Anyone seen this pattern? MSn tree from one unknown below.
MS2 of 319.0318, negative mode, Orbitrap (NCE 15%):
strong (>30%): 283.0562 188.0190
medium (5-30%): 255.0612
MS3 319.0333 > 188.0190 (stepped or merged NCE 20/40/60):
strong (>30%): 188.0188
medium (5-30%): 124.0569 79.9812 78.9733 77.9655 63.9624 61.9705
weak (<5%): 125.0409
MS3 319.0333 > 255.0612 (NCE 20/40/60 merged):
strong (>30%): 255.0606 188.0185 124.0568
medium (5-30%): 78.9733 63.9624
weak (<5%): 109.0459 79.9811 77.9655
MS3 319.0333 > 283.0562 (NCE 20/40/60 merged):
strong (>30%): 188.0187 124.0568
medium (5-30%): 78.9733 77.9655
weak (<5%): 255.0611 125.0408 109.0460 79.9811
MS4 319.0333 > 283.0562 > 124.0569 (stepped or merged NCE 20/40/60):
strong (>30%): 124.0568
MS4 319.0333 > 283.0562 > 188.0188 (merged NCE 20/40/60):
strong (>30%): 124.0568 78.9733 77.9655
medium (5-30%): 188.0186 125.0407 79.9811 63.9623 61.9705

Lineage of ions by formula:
C12H13ClFN2O3S- -(C5H6ClNO)-> C7H7FNO2S-
C12H13ClFN2O3S- -(CHClO)-> C11H12FN2O2S-
C12H13ClFN2O3S- -(ClH)-> C12H12FN2O3S- -(C5H5NO)-> C7H7FNO2S-
Question: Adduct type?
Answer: [M+Cl]-
Question: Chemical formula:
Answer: C12H13FN2O3S
Question: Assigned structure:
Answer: Cc1c(F)cccc1S(=O)(=O)NCCc1cnoc1
